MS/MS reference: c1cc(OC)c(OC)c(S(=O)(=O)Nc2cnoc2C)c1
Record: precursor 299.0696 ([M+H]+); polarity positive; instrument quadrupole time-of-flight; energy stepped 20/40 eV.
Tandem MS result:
strong (>30%): 80.0595 122.0352 122.0386 151.0610 166.0866
medium (5-30%): 151.0879
Ion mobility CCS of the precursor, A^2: 162.5
